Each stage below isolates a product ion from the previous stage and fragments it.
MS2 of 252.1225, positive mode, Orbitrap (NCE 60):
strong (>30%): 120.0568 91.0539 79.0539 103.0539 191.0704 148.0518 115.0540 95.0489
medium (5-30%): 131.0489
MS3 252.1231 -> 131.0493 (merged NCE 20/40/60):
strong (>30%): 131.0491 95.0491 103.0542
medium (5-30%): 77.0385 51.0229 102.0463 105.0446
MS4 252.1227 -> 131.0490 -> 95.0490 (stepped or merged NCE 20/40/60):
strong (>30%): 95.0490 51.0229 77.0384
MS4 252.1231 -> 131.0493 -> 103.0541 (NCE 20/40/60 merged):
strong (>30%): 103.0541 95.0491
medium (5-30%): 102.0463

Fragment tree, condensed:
C13H18NO4+ -(C4H11NO3)-> C9H7O+ -(C3)-> C6H7O+
C13H18NO4+ -(C4H11NO3)-> C9H7O+ -(CO)-> C8H7+
ADDUCT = [M+H]+
FORMULA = C13H17NO4
NAME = Alibendol
SMILES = C=CCc1cc(OC)c(O)c(C(=O)NCCO)c1
